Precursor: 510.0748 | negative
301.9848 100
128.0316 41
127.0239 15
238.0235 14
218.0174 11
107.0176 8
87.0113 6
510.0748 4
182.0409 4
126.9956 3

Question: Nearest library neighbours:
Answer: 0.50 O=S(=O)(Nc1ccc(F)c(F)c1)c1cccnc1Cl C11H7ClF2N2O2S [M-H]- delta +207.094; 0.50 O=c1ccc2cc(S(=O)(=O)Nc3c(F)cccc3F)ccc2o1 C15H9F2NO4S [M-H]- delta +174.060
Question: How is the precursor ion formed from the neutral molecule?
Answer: [M-H]-
Question: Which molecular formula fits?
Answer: C24H21ClF3NO4S
Question: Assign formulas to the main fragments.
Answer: 128.0316 C6H4F2N-
Question: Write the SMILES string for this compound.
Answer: CC(c1ccc(F)cc1CCCC(=O)O)N(c1cc(F)ccc1F)S(=O)(=O)c1ccc(Cl)cc1
Question: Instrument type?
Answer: Orbitrap ID-X, MSn scans merged into one pseudo-MS2
Question: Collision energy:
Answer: stepped or merged NCE 15/20/40/60
